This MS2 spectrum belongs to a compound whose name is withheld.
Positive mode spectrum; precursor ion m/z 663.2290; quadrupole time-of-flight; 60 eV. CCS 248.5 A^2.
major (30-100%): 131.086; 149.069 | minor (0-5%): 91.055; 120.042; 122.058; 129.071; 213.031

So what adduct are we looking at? [2M+Na]+. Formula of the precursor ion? C32H40N4NaO6S2+. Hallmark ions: 91.055 = benzyl/tropylium. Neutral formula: C16H20N2O3S. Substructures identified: sulfone; benzene ring. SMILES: CCCc1nc(CS(=O)(=O)C2CCCc3ccccc32)no1. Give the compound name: 5-propyl-3-[(1,2,3,4-tetrahydronaphthalene-1-sulfonyl)methyl]-1,2,4-oxadiazole.
